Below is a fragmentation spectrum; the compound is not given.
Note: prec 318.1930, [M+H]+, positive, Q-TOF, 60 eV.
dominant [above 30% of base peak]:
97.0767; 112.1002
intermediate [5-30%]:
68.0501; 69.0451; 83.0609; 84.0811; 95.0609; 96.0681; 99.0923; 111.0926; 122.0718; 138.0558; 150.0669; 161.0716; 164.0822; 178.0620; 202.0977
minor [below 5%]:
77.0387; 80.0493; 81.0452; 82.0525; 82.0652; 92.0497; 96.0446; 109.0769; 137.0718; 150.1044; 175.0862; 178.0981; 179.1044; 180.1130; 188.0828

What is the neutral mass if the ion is [M+H]+? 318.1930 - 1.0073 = 317.1857 Da.
Exam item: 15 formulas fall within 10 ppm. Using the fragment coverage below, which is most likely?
C16H23N5O2 +1.7 ppm, 99%
C14H22F3N5 +9.4 ppm, 96%
C11H21F2N9 -9.7 ppm, 94%
C16H23N5O2 explains m/z 138.0558 as C7H8NO2+, a fragment for which C14H22F3N5 has no subformula.
Note: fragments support C16H23N5O2 best. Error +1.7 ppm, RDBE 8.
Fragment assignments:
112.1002 C6H12N2+, loss of C10H12N3O2
111.0926 C6H11N2+, loss of C10H13N3O2
97.0767 C5H9N2+, loss of C11H15N3O2
83.0609 C4H7N2+, loss of C12H17N3O2
69.0451 C3H5N2+, loss of C13H19N3O2
Structural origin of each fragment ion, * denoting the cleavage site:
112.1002 *C1CN(*)CCN1CC
111.0926 *C1CN(*)CCN1CC
97.0767 *CC(*)c1ncc[nH]1
83.0609 *C(*)c1ncc[nH]1
Identified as 1-ethyl-2-(1H-imidazol-2-yl)-4-[5-(propan-2-yl)-1,2-oxazole-3-carbonyl]piperazine (C16H23N5O2); SMILES: CCN1CCN(C(=O)c2cc(C(C)C)on2)CC1c1ncc[nH]1
